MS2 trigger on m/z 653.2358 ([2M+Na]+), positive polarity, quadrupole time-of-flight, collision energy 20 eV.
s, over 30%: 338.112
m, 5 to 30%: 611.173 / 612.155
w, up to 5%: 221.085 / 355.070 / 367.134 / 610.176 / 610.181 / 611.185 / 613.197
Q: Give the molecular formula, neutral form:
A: C16H17N3O4
